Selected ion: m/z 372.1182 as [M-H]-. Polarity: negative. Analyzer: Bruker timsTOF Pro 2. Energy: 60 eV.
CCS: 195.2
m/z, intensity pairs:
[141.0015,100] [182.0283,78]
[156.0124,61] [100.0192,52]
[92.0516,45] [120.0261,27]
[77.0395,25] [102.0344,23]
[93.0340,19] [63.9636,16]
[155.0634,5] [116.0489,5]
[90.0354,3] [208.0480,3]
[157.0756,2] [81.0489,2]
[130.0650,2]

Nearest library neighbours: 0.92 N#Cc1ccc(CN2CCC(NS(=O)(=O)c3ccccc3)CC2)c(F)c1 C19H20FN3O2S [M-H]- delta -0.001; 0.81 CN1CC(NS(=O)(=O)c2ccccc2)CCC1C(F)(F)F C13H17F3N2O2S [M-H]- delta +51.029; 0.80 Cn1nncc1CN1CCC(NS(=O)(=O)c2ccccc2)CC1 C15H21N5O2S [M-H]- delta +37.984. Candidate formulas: C19H20FN3O2S (-1.5 ppm), C11H22ClF2N7OS (-2.2 ppm), C16H22Cl2FN5 (+5.0 ppm); 102 CHNOPSFCl formulas within 10 ppm. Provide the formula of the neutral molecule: C19H20FN3O2S. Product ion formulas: 182.0283 C8H8NO2S-, 156.0124 C6H6NO2S-, 141.0015 C6H5O2S-, 120.0261 C7H3FN-, 102.0344 C7H4N-, 100.0192 C7H2N-, 77.0395 C6H5-, 63.9636 O2S-. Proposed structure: c1(C#N)ccc(F)c(CN2CCC(NS(=O)(=O)c3ccccc3)CC2)c1. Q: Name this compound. N-{1-[(5-cyano-2-fluorophenyl)methyl]piperidin-4-yl}benzenesulfonamide.
